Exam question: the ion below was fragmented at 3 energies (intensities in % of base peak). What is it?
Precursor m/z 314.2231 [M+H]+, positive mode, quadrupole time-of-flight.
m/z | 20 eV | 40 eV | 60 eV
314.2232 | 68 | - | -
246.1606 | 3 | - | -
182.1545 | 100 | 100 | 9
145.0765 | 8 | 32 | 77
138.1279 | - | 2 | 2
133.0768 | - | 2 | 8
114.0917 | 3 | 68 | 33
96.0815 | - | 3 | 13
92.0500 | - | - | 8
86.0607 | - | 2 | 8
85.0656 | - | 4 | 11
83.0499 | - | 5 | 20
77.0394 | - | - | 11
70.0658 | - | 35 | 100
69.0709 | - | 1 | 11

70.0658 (C4H8N+) becomes the base peak at high energy, while 182.1545 (C11H20NO+) holds that role at low energy.
fragments	182.1545 C11H20NO+, 145.0765 C9H9N2+, 114.0917 C6H12NO+, 96.0815 C6H10N+, 85.0656 C5H9O+, 83.0499 C5H7O+, 77.0394 C6H5+, 70.0658 C4H8N+
formula	C19H27N3O
smiles	Cn1c(CN(CC2CCCO2)C2CCCC2)nc2ccccc21
